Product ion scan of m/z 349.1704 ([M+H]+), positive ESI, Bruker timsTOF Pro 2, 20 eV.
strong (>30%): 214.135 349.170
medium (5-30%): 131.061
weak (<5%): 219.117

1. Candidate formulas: C10H24N10S2 (+1.3 ppm), C17H24N4O2S (+3.2 ppm), C15H26FN2O4P (+4.9 ppm), C10H21FN10OS (+7.7 ppm), C13H28Cl2F2N4 (-8.0 ppm); 53 CHNOPSFCl formulas within 10 ppm
2. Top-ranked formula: C17H24N4O2S
3. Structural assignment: O=S1(=O)CCN(C2CCN(Cc3ccc4cn[nH]c4c3)CC2)CC1
